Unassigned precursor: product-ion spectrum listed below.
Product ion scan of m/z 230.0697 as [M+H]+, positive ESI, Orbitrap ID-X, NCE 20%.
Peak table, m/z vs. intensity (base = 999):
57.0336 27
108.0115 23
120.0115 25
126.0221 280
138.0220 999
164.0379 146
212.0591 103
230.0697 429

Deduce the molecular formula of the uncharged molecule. C6H15NO6S. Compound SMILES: O=S(=O)(O)CCNC(CO)(CO)CO. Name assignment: TES.
